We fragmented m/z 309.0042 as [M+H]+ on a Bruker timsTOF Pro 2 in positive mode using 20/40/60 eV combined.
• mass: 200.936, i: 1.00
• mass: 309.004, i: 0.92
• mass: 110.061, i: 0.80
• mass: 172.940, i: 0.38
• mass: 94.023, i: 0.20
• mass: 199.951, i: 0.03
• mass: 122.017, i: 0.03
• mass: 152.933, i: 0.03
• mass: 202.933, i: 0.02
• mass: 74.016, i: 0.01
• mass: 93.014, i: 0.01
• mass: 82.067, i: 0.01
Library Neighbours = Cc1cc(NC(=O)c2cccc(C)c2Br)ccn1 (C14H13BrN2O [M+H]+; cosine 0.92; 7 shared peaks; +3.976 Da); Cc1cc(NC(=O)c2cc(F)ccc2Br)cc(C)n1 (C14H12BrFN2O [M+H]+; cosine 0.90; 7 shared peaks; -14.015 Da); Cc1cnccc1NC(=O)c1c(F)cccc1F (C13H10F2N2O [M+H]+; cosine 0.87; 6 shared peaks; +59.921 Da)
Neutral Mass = 307.9961
Formula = C13H10BrFN2O
Smiles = Cc1cc(NC(=O)c2c(F)cccc2Br)ccn1
